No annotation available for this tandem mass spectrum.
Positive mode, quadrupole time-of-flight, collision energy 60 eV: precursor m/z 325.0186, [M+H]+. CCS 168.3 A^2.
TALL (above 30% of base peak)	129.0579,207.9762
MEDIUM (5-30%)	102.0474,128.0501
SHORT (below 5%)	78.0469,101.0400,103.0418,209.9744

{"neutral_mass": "324.0110", "fragments": "207.9762 C9H7BrN+; 129.0579 C9H7N+; 128.0501 C9H6N+", "formula": "C13H13BrN2O3", "groups": "ester, amide, methoxy, benzene ring, indole, aryl bromide", "smiles": "c12ccc(Br)cc1[nH]cc2CC(=O)NCC(=O)OC"}
